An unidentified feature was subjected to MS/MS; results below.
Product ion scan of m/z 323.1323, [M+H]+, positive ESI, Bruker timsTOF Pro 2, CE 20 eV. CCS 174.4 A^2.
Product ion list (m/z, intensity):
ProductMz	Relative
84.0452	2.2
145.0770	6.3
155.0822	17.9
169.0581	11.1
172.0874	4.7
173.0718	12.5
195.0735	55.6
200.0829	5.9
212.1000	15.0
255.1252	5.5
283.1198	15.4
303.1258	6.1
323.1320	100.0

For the [M+H]+ case the neutral comes to 323.1323 - 1.0073 = 322.1250 Da.
There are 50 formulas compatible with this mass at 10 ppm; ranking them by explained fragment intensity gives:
C15H16F2N4O2 +2.8 ppm, 90%
C16H20FN2O2P +1.2 ppm, 87%
C10H14N10O3 0.0 ppm, 79%
C8H13F3N10O +7.6 ppm, 79%
C7H21ClF2N8S -5.0 ppm, 71%
Chosen: C15H16F2N4O2. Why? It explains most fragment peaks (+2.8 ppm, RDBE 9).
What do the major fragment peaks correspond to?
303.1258 C15H16FN4O2+, loss of hydrogen fluoride (FH)
283.1198 C15H15N4O2+, loss of F2H2
212.1000 C10H12F2N3+, loss of C5H5NO2
195.0735 C10H9F2N2+, loss of C5H8N2O2
172.0874 C10H10N3+, loss of C5H7F2NO2
169.0581 C8H7F2N2+, loss of C7H10N2O2
155.0822 C7H11N2O2+, loss of C8H6F2N2
Annotation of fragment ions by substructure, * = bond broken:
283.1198 *C(*)n1c(C(C)NC(=O)C2CCC(=O)N2)nc2ccccc21
212.1000 *NC(C)c1nc2ccccc2n1C(F)F
195.0735 *C(C)c1nc2ccccc2n1C(F)F
169.0581 *c1nc2ccccc2n1C(F)F
Verdict: CC(NC(=O)C1CCC(=O)N1)c1nc2ccccc2n1C(F)F (formula C15H16F2N4O2).
